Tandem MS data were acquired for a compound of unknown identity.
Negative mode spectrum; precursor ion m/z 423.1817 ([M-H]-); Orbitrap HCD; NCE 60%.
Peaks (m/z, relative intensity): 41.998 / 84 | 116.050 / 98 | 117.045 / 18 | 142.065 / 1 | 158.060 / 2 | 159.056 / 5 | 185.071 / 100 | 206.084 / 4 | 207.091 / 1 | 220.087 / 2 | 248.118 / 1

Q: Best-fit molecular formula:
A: C26H24N4O2
Q: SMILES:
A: COCCn1c(C(=O)NC(c2ccccc2)c2nc3ccccc3[nH]2)cc2ccccc21
Q: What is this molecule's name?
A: N-[1H-benzimidazol-2-yl(phenyl)methyl]-1-(2-methoxyethyl)-1H-indole-2-carboxamide
